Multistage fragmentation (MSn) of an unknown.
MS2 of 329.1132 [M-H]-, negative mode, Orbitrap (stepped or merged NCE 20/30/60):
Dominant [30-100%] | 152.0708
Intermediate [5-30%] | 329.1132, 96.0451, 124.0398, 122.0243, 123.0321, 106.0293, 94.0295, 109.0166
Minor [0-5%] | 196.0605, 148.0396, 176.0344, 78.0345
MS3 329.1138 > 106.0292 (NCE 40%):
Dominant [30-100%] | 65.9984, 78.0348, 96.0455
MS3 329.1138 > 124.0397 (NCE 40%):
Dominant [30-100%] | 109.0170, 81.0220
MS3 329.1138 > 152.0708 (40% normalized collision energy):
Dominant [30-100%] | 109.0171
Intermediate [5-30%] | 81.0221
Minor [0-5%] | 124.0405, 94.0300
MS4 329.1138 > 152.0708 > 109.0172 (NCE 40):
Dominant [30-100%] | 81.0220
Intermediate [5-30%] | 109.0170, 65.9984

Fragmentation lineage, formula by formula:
C17H17N2O5- -(C11H13NO4)-> C6H4NO-
C17H17N2O5- -(C11H11NO3)-> C6H6NO2-
C17H17N2O5- -(C9H7NO3)-> C8H10NO2- -(C3H7)-> C5H3NO2-
- What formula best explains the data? C17H18N2O5
- Structure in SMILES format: CCOc1cn(C)c(C(=O)NCc2ccc3c(c2)OCO3)cc1=O
